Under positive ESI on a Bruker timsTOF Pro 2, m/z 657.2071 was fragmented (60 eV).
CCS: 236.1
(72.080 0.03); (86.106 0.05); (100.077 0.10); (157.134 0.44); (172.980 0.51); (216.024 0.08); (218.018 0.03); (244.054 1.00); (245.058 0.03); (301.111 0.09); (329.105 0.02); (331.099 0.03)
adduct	[2M+H]+
formula	C15H18ClFN2O3
smiles	CCC1C(=O)N(CC)CCN1C(=O)c1cc(F)c(O)c(Cl)c1
name	4-(3-chloro-5-fluoro-4-hydroxybenzoyl)-1,3-diethylpiperazin-2-one
